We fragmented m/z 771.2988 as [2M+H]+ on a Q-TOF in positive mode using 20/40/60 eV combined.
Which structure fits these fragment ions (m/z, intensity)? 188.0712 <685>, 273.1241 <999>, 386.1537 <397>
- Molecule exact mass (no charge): 385.1460
- Suggest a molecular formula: C20H23N3O3S
- Report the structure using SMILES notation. CCN(CC(=O)NCc1cccs1)C(=O)c1ccc(N2CCCC2=O)cc1
